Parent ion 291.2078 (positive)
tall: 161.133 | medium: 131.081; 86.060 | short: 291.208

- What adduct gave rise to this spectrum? [M+H]+
- Neutral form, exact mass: 290.1994
- Which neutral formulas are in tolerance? C16H31ClO2 (-2.5 ppm), C17H26N2O2 (+3.8 ppm), C14H30N2O2S (-7.8 ppm), C10H23FN8O (+9.1 ppm); 9 CHNOPSFCl formulas within 10 ppm
- Formula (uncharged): C17H26N2O2
- What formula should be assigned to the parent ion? C17H27N2O2+
- Fragmentation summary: 161.133 C12H17+, 131.081 C5H11N2O2+, 86.060 C4H8NO+
- Inferred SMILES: C1COCC(C(=O)NC(C)c2ccc(C(C)(C)C)cc2)N1
- What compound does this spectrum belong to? N-[1-(4-tert-butylphenyl)ethyl]morpholine-3-carboxamide
- MS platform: Bruker timsTOF Pro 2
- Collision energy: 20 eV
- CCS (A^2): 184.9
